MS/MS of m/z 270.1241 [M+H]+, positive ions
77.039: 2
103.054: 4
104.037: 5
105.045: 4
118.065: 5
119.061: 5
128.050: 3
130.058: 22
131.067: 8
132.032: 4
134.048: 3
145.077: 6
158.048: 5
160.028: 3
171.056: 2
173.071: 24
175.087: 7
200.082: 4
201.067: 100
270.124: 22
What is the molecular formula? C15H15N3O2. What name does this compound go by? N-(but-2-yn-1-yl)-3-cyclopropyl-2-oxo-2,3-dihydro-1H-1,3-benzodiazole-5-carboxamide. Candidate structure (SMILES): CC#CCNC(=O)c1ccc2[nH]c(=O)n(C3CC3)c2c1. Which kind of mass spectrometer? Bruker timsTOF Pro 2. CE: stepped 20/40/60 eV. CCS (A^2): 167.3.
